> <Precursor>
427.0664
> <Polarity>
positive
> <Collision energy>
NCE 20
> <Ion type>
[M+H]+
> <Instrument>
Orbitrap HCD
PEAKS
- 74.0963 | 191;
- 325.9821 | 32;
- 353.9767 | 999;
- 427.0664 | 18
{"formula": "C17H19ClN4O3S2", "fragments": "353.9767 C13H9ClN3O3S2+; 325.9821 C12H9ClN3O2S2+; 74.0963 C4H12N+", "smiles": "c1c(Cl)ccc2c1-c1nc(SCC(=O)N(CC)CC)ncc1S(=O)(=O)N2C"}
